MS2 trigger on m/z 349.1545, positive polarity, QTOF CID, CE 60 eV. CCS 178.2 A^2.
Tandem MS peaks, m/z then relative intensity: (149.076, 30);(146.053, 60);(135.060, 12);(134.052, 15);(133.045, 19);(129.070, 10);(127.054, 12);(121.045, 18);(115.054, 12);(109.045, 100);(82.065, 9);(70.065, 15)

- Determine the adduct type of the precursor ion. [M+H]+
- Which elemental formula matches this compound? C16H20F4N2O2
- Deduced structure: O=C(NC1CN(CCCO)CCC1c1ccc(F)cc1)C(F)(F)F
- Name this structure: 2,2,2-trifluoro-N-[4-(4-fluorophenyl)-1-(3-hydroxypropyl)piperidin-3-yl]acetamide
